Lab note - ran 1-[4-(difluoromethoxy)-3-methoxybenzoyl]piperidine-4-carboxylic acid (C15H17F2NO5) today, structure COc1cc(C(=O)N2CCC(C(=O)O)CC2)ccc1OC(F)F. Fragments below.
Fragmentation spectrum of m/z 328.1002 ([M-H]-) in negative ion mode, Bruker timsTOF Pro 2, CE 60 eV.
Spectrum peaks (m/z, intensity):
big peaks (30-100%): 158.018 189.056 218.082 219.090
mid-size peaks (5-30%): 89.003 108.020 220.076
small peaks (0-5%): 107.052 108.044 118.032 123.045 138.013 178.050 199.040 216.067
